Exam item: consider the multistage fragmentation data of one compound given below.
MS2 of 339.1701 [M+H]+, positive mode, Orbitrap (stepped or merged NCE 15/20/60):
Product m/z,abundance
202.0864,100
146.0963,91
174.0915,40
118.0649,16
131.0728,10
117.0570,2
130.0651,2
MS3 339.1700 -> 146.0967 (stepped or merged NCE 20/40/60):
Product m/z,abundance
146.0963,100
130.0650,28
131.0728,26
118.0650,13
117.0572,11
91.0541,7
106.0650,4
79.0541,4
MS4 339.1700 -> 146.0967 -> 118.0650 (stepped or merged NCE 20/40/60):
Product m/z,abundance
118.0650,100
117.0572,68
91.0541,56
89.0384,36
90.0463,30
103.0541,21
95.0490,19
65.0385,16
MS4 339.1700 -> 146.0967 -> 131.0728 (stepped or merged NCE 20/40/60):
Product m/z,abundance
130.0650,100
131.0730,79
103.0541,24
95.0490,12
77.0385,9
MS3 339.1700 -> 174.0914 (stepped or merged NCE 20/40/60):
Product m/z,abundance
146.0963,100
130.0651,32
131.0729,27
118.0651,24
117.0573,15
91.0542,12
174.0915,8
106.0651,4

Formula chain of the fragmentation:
C20H23N2O3+ -(C10H11NO3)-> C10H12N+ -(C2H4)-> C8H8N+
C20H23N2O3+ -(C10H11NO3)-> C10H12N+ -(CH3)-> C9H9N+
C20H23N2O3+ -(C9H11NO2)-> C11H12NO+
{"formula": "C20H22N2O3", "smiles": "O=C(CN1C(=O)CCCc2ccccc21)NCCOc1ccccc1"}
